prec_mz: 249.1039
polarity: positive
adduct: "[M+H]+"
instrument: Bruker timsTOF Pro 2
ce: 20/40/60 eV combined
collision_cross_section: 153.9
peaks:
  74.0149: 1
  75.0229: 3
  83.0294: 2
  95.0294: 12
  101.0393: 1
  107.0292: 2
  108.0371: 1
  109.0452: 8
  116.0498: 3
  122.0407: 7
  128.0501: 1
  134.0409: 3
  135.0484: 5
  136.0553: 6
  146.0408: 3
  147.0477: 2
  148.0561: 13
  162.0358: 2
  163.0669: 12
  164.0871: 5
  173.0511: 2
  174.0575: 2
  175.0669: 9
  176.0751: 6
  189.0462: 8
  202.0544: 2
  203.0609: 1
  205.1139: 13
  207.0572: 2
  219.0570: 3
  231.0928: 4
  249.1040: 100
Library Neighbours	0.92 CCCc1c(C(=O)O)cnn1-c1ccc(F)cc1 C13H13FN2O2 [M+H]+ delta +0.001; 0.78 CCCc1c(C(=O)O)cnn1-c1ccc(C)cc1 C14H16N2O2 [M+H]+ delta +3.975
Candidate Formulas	C13H13FN2O2 (+2.1 ppm), C10H14F2N2O3 (-2.5 ppm), C10H17ClF4 (+4.6 ppm), C8H16N4O3S (+9.3 ppm); 17 CHNOPSFCl formulas within 10 ppm
Formula	C13H13FN2O2
Fragments	205.1139 C12H14FN2+, 163.0669 C9H8FN2+, 95.0294 C6H4F+
Neutral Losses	CO2 (carbon dioxide) to 205.1139
Diagnostic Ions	109.0452 = fluorobenzyl
Groups	carboxylic acid; benzene ring; pyrazole; aryl fluoride
Smiles	CCCc1c(C(=O)O)cnn1-c1cccc(F)c1
Name	1-(3-fluorophenyl)-5-propyl-1H-pyrazole-4-carboxylic acid
